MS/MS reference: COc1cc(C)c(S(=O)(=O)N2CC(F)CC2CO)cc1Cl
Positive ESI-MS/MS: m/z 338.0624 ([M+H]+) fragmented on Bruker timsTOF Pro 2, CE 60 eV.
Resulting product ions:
77.0389:705[C6H5+] 82.0653:337[C5H8N+] 89.0389:345[C7H5+] 91.0547:483[C7H7+] 98.9999:148 102.0717:301[C5H9FN+] 105.0339:999[C7H5O+] 112.0076:518 125.0158:567[C7H6Cl+] 155.0259:254[C8H8ClO+]
CCS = 169.0
